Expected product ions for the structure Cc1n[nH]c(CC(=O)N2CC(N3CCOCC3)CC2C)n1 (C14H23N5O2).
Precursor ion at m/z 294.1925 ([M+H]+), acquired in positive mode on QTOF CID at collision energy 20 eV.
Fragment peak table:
171.150 100 C9H19N2O+, 294.193 99 C14H24N5O2+, 252.146 66 C11H18N5O2+, 124.051 16 C5H6N3O+, 129.103 14 C6H13N2O+,
207.125 6 C10H15N4O+, 165.078 3 C7H9N4O+, 234.136 3 C11H16N5O+, 84.081 3 C5H10N+
